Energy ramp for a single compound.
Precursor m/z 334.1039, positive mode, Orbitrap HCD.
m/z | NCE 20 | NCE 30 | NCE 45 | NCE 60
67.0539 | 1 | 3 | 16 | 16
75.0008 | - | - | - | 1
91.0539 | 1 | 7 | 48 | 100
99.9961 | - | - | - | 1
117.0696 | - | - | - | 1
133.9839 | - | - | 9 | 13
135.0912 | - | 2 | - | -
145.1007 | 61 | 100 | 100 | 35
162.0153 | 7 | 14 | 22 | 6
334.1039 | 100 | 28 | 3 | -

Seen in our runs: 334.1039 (C16H20N3OS2+) tops the low-energy scan, 91.0539 (C7H7+) tops the high-energy scan.
ADDUCT: [M+H]+
FORMULA: C16H19N3OS2
SMILES: CCSc1nnc(NC(=O)C2(c3ccccc3)CCCC2)s1
